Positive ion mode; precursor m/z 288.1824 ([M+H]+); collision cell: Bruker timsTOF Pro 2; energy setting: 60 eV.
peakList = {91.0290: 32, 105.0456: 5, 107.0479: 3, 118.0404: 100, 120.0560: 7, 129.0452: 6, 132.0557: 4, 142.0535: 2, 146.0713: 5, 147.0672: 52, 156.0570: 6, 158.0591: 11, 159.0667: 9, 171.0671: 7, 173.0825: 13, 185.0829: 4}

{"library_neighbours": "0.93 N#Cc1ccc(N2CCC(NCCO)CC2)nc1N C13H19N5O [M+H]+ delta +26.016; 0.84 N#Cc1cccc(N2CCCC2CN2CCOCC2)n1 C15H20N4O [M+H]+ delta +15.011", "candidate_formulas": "C7H23ClFN9 (+0.8 ppm), C15H21N5O (+1.8 ppm), C9H23F2N5O3 (-6.2 ppm), C10H21F4N5 (+6.3 ppm); 10 CHNOPSFCl formulas within 10 ppm", "formula": "C15H21N5O", "groups": "alcohol; tertiary amine; nitrile; pyridine; piperidine; pyrrolidine", "smiles": "N#Cc1ccc(N2CCC(N3CCC(O)C3)CC2)nc1N"}
